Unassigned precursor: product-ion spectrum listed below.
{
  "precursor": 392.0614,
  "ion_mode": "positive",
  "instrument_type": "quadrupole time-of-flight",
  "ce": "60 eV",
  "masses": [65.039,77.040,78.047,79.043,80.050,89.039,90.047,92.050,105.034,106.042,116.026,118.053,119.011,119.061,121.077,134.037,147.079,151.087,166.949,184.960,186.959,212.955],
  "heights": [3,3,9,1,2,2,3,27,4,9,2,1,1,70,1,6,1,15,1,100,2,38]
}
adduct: [M+H]+
formula: C17H18BrN3O3
smiles: COCc1ncc2c(n1)CCN(Cc1ccc(C(=O)O)cc1Br)C2
